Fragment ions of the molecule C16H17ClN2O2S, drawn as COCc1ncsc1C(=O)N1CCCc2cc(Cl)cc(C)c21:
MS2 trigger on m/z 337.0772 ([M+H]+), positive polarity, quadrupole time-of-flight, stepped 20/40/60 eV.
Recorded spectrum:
ions <- data.frame(mz = c(98.007, 126.001, 178.042, 214.059, 216.037, 241.080, 244.055, 250.042, 269.075, 277.045, 305.052),
  intensity = c(0.09, 0.24, 0.15, 0.05, 0.05, 0.04, 0.06, 0.07, 0.05, 0.14, 1.00),
  ann = c("C4H4NS+", "C5H4NOS+", "C10H9ClN+", NA, NA, "C14H13N2S+", NA, NA, "C15H13N2OS+", NA, "C15H14ClN2OS+"))
